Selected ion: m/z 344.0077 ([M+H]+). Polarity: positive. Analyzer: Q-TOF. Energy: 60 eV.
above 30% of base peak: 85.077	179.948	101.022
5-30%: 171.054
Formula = C12H14BrN3O2S
Smiles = CC1CNCCN1S(=O)(=O)c1cc(Br)cc(C#N)c1
